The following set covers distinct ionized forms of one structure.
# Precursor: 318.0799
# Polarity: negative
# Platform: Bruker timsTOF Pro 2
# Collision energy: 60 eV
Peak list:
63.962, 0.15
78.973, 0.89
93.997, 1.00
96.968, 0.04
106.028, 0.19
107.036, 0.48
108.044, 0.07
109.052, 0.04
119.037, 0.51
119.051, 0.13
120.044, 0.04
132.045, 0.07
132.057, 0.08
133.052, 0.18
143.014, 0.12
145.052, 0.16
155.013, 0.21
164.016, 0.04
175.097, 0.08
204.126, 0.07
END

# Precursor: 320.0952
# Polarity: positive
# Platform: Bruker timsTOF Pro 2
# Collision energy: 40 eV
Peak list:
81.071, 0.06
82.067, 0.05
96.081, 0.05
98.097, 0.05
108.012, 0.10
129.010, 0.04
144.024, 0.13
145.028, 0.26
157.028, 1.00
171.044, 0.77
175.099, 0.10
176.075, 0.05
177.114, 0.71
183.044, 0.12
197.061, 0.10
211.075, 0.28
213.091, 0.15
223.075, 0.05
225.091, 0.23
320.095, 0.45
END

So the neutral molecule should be 319.0872 from 318.0799 as [M-H]-; 319.0879 from 320.0952 as [M+H]+.
Question: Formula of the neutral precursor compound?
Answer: C11H18ClN5O2S
Question: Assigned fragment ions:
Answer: from the [M-H]- precursor, 155.013 C5H4ClN4-; 119.037 C5H3N4-; 107.036 C4H3N4-; 93.997 CH4NO2S-; 78.973 HNO2S-
Question: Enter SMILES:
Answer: C1C(CNS(C)(=O)=O)CCCN1c1ncnc(N)c1Cl
